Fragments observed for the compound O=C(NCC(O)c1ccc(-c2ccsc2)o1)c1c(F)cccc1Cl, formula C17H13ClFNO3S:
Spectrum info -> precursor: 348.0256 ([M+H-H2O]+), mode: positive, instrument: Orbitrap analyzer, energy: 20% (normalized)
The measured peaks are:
(156.9851 1000) (110.9899 165) (175.0215 55) (174.0374 46) (348.0258 44) (305.0201 35)
